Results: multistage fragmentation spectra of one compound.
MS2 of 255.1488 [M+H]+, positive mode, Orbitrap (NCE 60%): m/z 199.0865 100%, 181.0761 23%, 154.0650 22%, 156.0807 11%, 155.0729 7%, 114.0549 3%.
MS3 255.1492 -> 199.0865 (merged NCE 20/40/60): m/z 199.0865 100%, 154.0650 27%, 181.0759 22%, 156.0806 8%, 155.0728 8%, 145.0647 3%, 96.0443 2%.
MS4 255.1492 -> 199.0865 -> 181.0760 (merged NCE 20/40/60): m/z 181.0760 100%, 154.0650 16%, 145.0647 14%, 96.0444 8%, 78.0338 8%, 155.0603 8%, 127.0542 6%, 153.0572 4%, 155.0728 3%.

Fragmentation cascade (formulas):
C16H19N2O+ -(C4H8)-> C12H11N2O+ -(H2O)-> C12H9N2+
1. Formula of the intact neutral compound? C16H18N2O
2. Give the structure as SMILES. CC(C)(C)NC(=O)c1cccc(-c2ccncc2)c1
